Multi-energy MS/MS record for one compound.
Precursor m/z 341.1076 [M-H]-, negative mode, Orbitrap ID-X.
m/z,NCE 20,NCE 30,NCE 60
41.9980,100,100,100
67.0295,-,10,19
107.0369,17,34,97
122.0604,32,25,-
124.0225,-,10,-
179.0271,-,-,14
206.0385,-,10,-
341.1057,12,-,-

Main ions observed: 67.0295 C3H3N2-; 41.9980 CNO-. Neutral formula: C17H18N4O2S. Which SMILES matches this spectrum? COc1ccccc1NC(=O)NCC(c1cccs1)n1cccn1.
